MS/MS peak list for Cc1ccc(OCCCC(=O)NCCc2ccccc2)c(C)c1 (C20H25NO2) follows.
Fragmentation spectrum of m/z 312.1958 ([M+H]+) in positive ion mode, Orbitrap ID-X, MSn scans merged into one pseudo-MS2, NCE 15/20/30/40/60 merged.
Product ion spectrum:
**HIGH, over 30%** 105.0698 [C8H9+]; 190.1225 [C12H16NO+]
**MID, 5 to 30%** 79.0541 [C6H7+]; 51.0229 [C4H3+]; 103.0541 [C8H7+]; 95.0490 [C6H7O+]; 77.0384 [C6H5+]; 312.1962 [C20H26NO2+]
**LOW, up to 5%** 192.1494; 86.0599 [C4H8NO+]; 124.1119
